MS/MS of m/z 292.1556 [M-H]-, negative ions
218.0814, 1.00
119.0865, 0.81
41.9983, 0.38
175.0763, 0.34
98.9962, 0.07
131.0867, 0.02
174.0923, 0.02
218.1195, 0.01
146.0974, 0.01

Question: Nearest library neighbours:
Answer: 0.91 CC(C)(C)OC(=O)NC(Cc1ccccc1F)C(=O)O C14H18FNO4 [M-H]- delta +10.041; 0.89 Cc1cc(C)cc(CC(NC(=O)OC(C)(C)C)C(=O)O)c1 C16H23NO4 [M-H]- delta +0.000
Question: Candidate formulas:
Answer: C16H23NO4 (+0.6 ppm), C14H25F2NOS (+1.3 ppm), C9H20F5N5 (-3.4 ppm), C11H24ClN5O2 (+3.5 ppm); 8 CHNOPSFCl formulas within 5 ppm
Question: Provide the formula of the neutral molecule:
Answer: C16H23NO4
Question: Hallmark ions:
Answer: 41.9983 = cyanate
Question: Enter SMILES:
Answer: Cc1cccc(C)c1CC(NC(=O)OC(C)(C)C)C(=O)O
Question: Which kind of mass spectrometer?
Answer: Orbitrap ID-X, MSn scans merged into one pseudo-MS2
Question: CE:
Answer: NCE 15/20/40/60 merged
